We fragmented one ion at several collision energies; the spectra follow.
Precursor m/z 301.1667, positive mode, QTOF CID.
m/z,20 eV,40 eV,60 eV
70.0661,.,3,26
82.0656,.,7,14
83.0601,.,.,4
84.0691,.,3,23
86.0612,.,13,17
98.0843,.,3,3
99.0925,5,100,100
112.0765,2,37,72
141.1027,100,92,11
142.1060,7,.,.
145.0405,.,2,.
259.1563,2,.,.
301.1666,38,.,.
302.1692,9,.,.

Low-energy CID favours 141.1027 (C7H13N2O+), whereas high-energy CID favours 99.0925 (C5H11N2+).
Q: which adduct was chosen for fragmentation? [M+H]+
Top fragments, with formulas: 141.1027 C7H13N2O+, 112.0765 C6H10NO+, 99.0925 C5H11N2+, 86.0612 C4H8NO+, 84.0691 C4H8N2+, 82.0656 C5H8N+, 70.0661 C4H8N+
So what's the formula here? C16H20N4O2
Identify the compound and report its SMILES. CC(=O)N1CCN(CCC(=O)Nc2ccccc2C#N)CC1
